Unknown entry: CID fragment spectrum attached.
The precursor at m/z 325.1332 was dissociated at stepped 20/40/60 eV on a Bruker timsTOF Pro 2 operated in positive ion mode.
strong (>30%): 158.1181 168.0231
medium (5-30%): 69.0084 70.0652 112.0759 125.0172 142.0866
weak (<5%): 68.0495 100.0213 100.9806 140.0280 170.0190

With [M+H]+ as the ion type, we get M = 325.1332 - 1.0073 = 324.1259.
formula_candidates=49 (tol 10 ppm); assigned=C14H20N4O3S; error=+1.0 ppm; rdbe=7
Assign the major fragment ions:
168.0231 C6H6N3OS+, loss of C8H15NO2
158.1181 C8H16NO2+, loss of C6H5N3OS
142.0866 C7H12NO2+, loss of C7H9N3OS
125.0172 C5H5N2S+, loss of C9H16N2O3
112.0759 C6H10NO+, loss of C8H11N3O2S
70.0652 C4H8N+, loss of C10H13N3O3S
68.0495 C4H6N+, loss of C10H15N3O3S
Formula C14H20N4O3S - structure CCOC(=O)CCN(C(=O)Nc1nnc(C2CC2)s1)C1CC1.
